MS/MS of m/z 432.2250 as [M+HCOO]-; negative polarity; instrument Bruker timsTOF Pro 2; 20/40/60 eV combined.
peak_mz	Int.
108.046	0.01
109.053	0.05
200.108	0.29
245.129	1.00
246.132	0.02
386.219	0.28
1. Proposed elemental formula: C20H29N5O3
2. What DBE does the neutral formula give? 9
3. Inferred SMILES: COCCn1ccc(NC(=O)NC2CN(Cc3ccccc3)CCC2CO)n1
